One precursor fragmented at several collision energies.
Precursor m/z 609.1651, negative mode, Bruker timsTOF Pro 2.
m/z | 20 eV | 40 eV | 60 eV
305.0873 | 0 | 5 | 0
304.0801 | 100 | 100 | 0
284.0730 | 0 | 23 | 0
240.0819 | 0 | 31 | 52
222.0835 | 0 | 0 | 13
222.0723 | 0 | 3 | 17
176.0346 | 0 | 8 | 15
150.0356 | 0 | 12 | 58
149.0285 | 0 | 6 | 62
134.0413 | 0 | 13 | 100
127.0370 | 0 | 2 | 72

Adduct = [2M-H]-
Fragments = 284.0730 C16H11FNO3-, 222.0723 C15H9FN-, 150.0356 C8H5FNO-, 149.0285 C8H4FNO-, 134.0413 C8H5FN-, 127.0370 C7H5F2-
Formula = C16H13F2NO3
Smiles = O=C(Cc1ccc(F)cc1F)NCc1cccc(C(=O)O)c1
